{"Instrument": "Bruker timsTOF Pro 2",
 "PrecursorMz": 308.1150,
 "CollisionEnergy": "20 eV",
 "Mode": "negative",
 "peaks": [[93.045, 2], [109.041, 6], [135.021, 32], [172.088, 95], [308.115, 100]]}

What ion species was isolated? [M-H]-. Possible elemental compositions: C16H15N5O2 (-1.0 ppm), C15H19NO6 (+3.4 ppm), C9H20FN7S2 (+5.5 ppm); 28 CHNOPSFCl formulas within 10 ppm. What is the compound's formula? C16H15N5O2. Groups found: amide; pyridine; pyrazole. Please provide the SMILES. CCc1c(C(=O)Nc2cccnc2O)cnn1-c1ccccn1. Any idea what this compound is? 5-ethyl-N-(2-hydroxypyridin-3-yl)-1-(pyridin-2-yl)-1H-pyrazole-4-carboxamide.
